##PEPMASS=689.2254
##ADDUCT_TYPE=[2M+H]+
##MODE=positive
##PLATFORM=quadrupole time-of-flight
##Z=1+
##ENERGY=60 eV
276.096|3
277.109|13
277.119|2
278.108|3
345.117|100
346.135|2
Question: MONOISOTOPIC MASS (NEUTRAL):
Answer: 344.1085
Question: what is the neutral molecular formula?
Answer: C17H14F2N4O2
Question: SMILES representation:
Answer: O=C(c1ccc2nncn2c1)N1CCCc2cc(OC(F)F)ccc21
Question: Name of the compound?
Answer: 6-(difluoromethoxy)-1-{[1,2,4]triazolo[4,3-a]pyridine-6-carbonyl}-1,2,3,4-tetrahydroquinoline
